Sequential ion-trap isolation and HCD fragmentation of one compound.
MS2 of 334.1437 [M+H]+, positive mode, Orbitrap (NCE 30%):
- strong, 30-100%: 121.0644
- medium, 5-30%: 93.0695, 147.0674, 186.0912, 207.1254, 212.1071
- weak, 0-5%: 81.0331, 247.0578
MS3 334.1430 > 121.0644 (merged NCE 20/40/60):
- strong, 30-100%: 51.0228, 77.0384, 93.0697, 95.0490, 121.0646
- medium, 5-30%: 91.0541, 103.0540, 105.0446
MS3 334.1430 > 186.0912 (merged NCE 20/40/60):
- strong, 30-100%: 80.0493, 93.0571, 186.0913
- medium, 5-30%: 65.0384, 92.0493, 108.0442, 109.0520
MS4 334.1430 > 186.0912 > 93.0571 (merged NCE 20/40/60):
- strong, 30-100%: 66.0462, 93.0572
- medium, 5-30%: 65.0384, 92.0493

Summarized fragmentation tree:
C21H20NO3+ -(C13H11NO2)-> C8H9O+
C21H20NO3+ -(C9H8O2)-> C12H12NO+ -(C6H5O)-> C6H7N+
1. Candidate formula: C21H19NO3
2. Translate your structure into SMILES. N(C(=O)C(C)Oc1ccccc1)c1ccccc1Oc1ccccc1
